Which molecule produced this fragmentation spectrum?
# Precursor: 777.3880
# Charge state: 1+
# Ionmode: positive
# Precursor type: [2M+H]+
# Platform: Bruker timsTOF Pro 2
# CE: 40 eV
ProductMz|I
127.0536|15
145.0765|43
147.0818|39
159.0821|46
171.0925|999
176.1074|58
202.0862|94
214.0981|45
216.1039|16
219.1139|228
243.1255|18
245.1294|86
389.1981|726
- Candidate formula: C23H24N4O2
- Predicted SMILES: CC(NC(=O)N1CC=C(c2ccc(O)cc2)CC1)c1ccc(-n2cccn2)cc1
